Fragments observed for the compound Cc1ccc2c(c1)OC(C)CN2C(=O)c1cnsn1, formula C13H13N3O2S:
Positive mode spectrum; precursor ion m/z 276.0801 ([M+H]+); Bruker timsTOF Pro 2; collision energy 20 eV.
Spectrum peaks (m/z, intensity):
[112.981/151 (C3HN2OS+)|134.061/151 (C8H8NO+)|162.092/38 (C10H12NO+)|163.100/1000 (C10H13NO+)|190.085/45 (C11H12NO2+)|218.038/40 (C10H8N3OS+)|258.070/143 (C13H12N3OS+)|276.081/979 (C13H14N3O2S+)]
